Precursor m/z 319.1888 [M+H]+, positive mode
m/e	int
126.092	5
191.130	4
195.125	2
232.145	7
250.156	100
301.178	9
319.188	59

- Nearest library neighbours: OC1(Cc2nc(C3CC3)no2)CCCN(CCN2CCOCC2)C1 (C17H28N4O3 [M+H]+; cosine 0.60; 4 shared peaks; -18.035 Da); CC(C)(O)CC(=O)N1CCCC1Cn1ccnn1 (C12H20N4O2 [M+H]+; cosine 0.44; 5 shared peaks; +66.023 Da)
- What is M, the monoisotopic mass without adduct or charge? 318.1804
- Formula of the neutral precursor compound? C15H22N6O2
- Looking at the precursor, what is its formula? C15H23N6O2+
- How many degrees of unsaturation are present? 8
- functional_groups: alcohol; tertiary amine; piperidine
- Output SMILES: OC1(Cc2nc(C3CC3)no2)CCCN(CCn2cncn2)C1
- Instrument: Bruker timsTOF Pro 2
- Energy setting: 20 eV
